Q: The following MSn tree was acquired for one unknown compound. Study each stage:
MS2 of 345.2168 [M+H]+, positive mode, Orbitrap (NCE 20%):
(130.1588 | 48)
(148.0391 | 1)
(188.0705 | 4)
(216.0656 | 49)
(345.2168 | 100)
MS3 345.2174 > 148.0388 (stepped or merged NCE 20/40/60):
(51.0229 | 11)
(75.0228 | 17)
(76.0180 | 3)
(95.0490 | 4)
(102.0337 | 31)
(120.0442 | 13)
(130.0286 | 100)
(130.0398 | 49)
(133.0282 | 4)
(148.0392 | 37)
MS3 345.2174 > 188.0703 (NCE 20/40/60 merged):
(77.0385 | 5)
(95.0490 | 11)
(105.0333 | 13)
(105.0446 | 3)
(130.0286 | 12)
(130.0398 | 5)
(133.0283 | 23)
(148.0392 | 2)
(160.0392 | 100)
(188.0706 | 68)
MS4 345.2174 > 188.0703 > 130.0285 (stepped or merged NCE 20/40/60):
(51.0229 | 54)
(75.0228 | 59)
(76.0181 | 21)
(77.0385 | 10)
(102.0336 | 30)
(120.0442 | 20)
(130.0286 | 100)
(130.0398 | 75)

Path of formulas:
C20H29N2O3+ -(C12H23NO)-> C8H6NO2+
C20H29N2O3+ -(C9H19NO)-> C11H10NO2+ -(C3H6O)-> C8H4NO+
Q: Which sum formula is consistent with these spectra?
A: C20H28N2O3
Q: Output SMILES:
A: CC(C)CN(CC(C)C)C(=O)CCCN1C(=O)c2ccccc2C1=O
